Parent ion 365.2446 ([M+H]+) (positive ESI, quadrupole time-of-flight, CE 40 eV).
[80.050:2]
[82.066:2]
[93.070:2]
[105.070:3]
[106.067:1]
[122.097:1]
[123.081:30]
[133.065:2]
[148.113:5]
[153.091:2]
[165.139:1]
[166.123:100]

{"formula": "C20H32N2O4", "fragments": "166.123 C10H16NO+; 148.113 C10H14N+; 123.081 C8H11O+", "name": "methyl 1-[({8-azaspiro[4.5]decan-1-yl}formamido)methyl]-6-oxaspiro[2.5]octane-1-carboxylate", "smiles": "O1CCC2(CC1)CC2(CNC(=O)C1CCCC12CCNCC2)C(=O)OC"}
